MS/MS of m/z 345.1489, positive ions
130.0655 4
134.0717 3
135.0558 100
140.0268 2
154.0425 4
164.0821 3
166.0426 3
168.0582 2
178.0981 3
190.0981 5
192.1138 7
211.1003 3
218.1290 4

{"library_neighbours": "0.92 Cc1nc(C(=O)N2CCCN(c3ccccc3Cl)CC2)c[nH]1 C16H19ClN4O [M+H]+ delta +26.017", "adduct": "[M+H]+", "neutral_mass": "344.1404", "candidate_formulas": "C18H21ClN4O (+3.6 ppm), C17H21N4O2P (+4.1 ppm), C14H25N4O2PS (-5.7 ppm), C10H22F2N6O3S (-7.5 ppm); 69 CHNOPSFCl formulas within 10 ppm", "formula": "C18H21ClN4O", "fragments": "192.1138 C10H14N3O+; 190.0981 C10H12N3O+; 135.0558 C7H7N2O+", "smiles": "O=C(c1n[nH]c2c1CCC2)N1CCCN(c2ccccc2Cl)CC1", "instrument": "Bruker timsTOF Pro 2", "collision_energy": "40 eV", "ccs": "177.1"}
